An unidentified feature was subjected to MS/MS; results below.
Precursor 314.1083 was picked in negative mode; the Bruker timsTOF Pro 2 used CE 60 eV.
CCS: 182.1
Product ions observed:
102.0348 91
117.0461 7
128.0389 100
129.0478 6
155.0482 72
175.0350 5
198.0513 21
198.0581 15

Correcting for [M-H]-, the parent compound comes out at 314.1083 + 1.0073 = 315.1156 Da.
Got 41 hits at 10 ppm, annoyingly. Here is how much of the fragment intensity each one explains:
C15H17N5OS +0.6 ppm, 100%
C13H19FN3O3P +2.4 ppm, 100%
C12H15F2N5O3 +4.1 ppm, 100%
C15H14FN5O2 +7.7 ppm, 99%
C17H15F2N3O -8.7 ppm, 100%
Product-ion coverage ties C15H17N5OS with C12H15F2N5O3; formula assigned as C15H17N5OS (+0.6 ppm, RDBE 10).
Fragments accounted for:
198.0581 C7H10N4OS-, loss of C8H6N
129.0478 C5H9N2S-, loss of C10H7N3O
128.0389 C8H4N2-, loss of C7H12N3OS
102.0348 C7H4N-, loss of C8H12N4OS
Proposed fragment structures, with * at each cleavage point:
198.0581 *N(C)C(=O)Nc1nc(CCC)ns1
129.0478 *c1nc(CCC)ns1
128.0389 *N(*)Cc1ccc(C#N)cc1
102.0348 *c1ccc(C#N)cc1
Match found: C15H17N5OS / CCCc1nsc(NC(=O)N(C)Cc2ccc(C#N)cc2)n1
